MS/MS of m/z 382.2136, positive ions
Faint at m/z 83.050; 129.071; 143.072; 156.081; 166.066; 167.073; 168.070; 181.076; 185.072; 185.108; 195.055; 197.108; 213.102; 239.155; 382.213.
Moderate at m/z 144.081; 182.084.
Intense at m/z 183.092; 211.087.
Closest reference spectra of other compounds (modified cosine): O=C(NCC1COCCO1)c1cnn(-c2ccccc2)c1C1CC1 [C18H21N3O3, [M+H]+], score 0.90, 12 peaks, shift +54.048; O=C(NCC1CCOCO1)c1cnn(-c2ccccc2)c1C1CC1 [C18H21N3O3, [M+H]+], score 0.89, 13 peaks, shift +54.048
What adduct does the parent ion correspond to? [M+H]+
Theoretical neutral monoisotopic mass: 381.2052
Empirical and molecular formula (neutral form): C22H27N3O3
Key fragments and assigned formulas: 211.087 C13H11N2O+; 183.092 C12H11N2+; 182.084 C12H10N2+; 166.066 C12H8N+; 83.050 C5H7O+
Q: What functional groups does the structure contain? amide, benzene ring, morpholine, pyrazole
Proposed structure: CC1(C)CN(C(=O)c2cnn(-c3ccccc3)c2C2CC2)CC2(CCOC2)O1
Instrument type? Bruker timsTOF Pro 2
Which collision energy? 40 eV
CCS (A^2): 194.4
